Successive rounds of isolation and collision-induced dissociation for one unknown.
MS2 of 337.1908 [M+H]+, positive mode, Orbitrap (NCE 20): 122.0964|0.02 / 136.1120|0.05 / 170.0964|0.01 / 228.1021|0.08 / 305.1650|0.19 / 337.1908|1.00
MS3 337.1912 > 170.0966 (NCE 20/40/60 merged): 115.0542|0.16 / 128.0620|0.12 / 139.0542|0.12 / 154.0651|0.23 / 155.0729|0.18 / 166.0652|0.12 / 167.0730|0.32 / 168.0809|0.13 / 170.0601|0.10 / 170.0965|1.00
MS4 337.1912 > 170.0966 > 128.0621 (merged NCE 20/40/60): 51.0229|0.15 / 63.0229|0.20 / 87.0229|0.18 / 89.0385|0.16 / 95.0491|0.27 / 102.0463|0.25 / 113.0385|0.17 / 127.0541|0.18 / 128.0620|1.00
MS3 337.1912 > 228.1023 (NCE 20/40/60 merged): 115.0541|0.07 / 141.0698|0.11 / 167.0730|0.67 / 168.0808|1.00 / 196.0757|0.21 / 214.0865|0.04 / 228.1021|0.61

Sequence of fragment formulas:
C21H25N2O2+ -(C9H13NO2)-> C12H12N+ -(C2H4N)-> C10H8+
C21H25N2O2+ -(C7H11N)-> C14H14NO2+
Provide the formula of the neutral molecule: C21H24N2O2. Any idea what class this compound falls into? Plumeran-type alkaloids. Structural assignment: N12CC=CC3(CC)CC(C(=O)OC)=C4Nc5ccccc5C4(CC1)C23. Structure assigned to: Tabersonine.
